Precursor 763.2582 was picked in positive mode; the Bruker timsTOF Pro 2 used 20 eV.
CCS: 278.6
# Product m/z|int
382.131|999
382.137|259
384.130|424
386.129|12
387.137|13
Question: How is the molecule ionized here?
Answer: [2M+H]+
Question: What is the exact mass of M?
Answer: 381.1244
Question: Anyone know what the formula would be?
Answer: C21H20ClN3O2
Question: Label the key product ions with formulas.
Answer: 382.131 C21H21ClN3O2+
